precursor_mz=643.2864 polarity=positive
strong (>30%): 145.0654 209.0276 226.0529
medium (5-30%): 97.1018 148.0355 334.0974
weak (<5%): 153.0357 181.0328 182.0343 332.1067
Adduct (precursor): [2M+H]+
Formula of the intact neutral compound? C17H23NO3S
Determine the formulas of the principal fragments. 226.0529 C10H12NO3S+, 209.0276 C10H9O3S+, 145.0654 C10H9O+
Structure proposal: CCC1(CNC(=O)C2Cc3cc(C)ccc3S2(=O)=O)CCC1
MS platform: Bruker timsTOF Pro 2
Collision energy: 60 eV
Collision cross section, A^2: 249.9
